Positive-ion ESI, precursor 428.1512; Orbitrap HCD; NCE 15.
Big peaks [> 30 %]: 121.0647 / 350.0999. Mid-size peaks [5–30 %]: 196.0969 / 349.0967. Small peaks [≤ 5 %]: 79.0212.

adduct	[M+H]+
neutral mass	427.1453
candidate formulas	C13H23F2N7O5S (-2.4 ppm), C23H25NO5S (-3.3 ppm), C15H25F3N5O2PS (+4.8 ppm); 91 CHNOPSFCl formulas within 5 ppm
formula	C23H25NO5S
precursor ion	C23H26NO5S+
diagnostic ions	121.0647 = methoxybenzyl
rdbe	12
groups	amide, methoxy, benzene ring, thiophene
smiles	c1(OC)cc(N(Cc2ccc(OC)cc2)C(=O)Cc2cccs2)cc(OC)c1OC
name	VII-31
